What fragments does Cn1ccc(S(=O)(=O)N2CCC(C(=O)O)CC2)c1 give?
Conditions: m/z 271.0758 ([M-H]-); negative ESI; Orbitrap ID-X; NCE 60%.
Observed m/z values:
63.9620;57, 64.9698;9, 77.9651;53, 78.9730;10, 80.0502;71, 144.0123;59, 159.0231;100
